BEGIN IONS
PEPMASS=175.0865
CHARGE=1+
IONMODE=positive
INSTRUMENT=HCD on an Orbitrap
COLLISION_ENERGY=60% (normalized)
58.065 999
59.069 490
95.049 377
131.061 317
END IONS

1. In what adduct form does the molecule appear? [M+H-2H2O]+
2. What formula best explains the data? C10H14N2O3
3. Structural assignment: O=C(O)c1cn(C)nc1C1CCOCC1
